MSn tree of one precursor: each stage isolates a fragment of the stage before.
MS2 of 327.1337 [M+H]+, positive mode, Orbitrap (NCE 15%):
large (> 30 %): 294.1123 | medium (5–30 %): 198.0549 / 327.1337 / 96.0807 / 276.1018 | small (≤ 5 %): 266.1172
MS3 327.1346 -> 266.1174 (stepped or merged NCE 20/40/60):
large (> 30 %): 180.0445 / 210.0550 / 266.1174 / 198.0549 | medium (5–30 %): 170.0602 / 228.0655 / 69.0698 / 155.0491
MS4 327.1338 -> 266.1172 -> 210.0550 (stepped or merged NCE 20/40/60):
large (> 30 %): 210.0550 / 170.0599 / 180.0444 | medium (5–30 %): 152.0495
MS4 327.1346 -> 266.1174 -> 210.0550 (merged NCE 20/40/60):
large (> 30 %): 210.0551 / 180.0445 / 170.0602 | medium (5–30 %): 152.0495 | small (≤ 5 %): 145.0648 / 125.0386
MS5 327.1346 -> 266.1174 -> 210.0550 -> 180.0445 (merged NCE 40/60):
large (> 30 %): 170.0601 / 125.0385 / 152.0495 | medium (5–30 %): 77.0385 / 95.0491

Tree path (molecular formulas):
C18H19N2O4+ -(CH3NO2)-> C17H16NO2+ -(C4H8)-> C13H8NO2+ -(CH2O)-> C12H6NO+
Suggest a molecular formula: C18H18N2O4. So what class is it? Isoquinolines and derivatives / Isoquinolones and derivatives. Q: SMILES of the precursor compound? O=C(CCCCCN1C(=O)c2cccc3cccc(c23)C1=O)NO. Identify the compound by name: scriptaid.
